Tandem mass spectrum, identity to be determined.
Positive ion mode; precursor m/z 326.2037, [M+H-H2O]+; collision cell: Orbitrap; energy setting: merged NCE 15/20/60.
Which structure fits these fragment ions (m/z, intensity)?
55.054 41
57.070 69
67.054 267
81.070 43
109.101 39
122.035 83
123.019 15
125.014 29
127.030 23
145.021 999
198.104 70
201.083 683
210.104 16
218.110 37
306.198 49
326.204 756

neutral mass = 343.2071
precursor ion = C17H26F2N3O+
fragments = 201.083 C9H11F2N2O+; 145.021 C5H3F2N2O+; 67.054 C5H7+
diagnostic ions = 57.070 = butyl cation
formula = C17H27F2N3O2
rdbe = 5
groups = amide, alcohol, pyrazole
smiles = CC(C)Cn1ncc(C(=O)NCC2(O)CCCCCC2)c1C(F)F
